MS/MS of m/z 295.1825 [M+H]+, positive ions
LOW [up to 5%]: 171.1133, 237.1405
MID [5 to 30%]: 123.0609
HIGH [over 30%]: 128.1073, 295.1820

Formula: C16H23FN2O2
Smiles: Cc1cc(CNC(=O)CN2CC(C)OC(C)C2)ccc1F
Instrument: Bruker timsTOF Pro 2
Collision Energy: 20 eV
Ccs: 177.0
